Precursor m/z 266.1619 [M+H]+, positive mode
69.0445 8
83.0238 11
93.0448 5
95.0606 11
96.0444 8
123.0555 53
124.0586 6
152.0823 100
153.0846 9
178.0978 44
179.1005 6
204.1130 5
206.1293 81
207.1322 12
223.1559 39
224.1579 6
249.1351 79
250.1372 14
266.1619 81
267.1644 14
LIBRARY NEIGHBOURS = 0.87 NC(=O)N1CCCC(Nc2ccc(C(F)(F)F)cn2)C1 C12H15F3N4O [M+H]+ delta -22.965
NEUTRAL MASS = 265.1539
CANDIDATE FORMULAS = C9H20FN5O3 (-1.5 ppm), C12H19N5O2 (+2.8 ppm), C7H20ClN9 (+6.0 ppm), C11H23NO6 (+7.9 ppm), C9H23N5O2S (-9.9 ppm); 8 CHNOPSFCl formulas within 10 ppm
FORMULA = C12H19N5O2
PRECURSOR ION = C12H20N5O2+
FRAGMENTS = 249.1351 C12H17N4O2+, 223.1559 C11H19N4O+, 206.1293 C11H16N3O+, 178.0978 C9H12N3O+, 152.0823 C7H10N3O+, 123.0555 C6H7N2O+, 95.0606 C5H7N2+, 83.0238 C3H3N2O+
RDBE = 6
SMILES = COc1cc(C)nc(N2CCC(NC(N)=O)CC2)n1
INSTRUMENT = Bruker timsTOF Pro 2
COLLISION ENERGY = 20/40/60 eV combined
CCS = 159.3
